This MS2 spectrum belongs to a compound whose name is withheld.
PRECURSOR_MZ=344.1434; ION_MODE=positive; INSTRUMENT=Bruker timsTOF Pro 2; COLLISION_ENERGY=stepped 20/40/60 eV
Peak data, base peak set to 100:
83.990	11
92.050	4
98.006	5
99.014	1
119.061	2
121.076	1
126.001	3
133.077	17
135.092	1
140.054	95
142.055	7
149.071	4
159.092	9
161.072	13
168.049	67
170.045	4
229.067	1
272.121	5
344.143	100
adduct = [M+H]+
formula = C18H21N3O2S
smiles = CC(C)Cc1ncc(C(=O)N2CCC(=O)N(C)c3ccccc32)s1
